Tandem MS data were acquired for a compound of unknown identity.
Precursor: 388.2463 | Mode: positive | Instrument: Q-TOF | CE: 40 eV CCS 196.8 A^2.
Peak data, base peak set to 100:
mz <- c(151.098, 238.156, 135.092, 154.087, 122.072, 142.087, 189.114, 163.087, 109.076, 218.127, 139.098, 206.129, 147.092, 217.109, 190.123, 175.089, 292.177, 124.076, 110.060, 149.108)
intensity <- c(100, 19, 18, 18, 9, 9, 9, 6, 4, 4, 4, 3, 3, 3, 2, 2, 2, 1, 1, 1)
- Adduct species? [M+H]+
- Exact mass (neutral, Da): 387.2383
- Assign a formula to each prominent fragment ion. 238.156 C12H20N3O2+; 154.087 C8H12NO2+; 151.098 C7H11N4+; 135.092 C8H11N2+; 122.072 C6H8N3+
- Which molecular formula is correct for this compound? C19H29N7O2
- SMILES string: COCCN1C(=O)CC(CNc2ccnc(N(C)C)n2)C1c1cnn(C)c1C
